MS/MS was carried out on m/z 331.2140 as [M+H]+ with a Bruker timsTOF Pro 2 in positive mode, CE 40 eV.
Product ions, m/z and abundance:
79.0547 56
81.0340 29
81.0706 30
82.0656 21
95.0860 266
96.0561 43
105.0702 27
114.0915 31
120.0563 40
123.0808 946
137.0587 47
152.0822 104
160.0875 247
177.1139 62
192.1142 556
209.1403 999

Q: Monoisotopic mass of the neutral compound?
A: 330.2056
Q: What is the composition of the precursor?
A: C18H27N4O2+
Q: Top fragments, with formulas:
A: 209.1403 C10H17N4O+, 192.1142 C10H14N3O+, 160.0875 C9H10N3+, 123.0808 C8H11O+, 95.0860 C7H11+
Q: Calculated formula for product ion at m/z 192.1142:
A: C10H14N3O+
Q: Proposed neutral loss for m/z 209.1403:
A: C8H10O
Q: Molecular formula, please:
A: C18H26N4O2
Q: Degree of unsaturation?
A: 8
Q: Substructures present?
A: amide, methoxy, aniline nitrogen, pyrrolidine, pyrimidine
Q: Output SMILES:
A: COC1CC(CNC(=O)C=C2CCCCC2)N(c2ccncn2)C1
